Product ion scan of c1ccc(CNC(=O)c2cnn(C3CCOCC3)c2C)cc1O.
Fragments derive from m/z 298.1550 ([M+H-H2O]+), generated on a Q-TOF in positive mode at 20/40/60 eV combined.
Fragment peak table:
Mz = [298.1558, 280.1450, 159.0564, 131.0613, 122.0973, 104.0501, 77.0393]
y = [0.76, 0.07, 1.00, 0.17, 0.02, 0.26, 0.08]
annotation = ["C17H20N3O2+", "C17H18N3O+", "C9H7N2O+", "C8H7N2+", "", "C7H6N+", "C6H5+"]
Collision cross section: 165.3
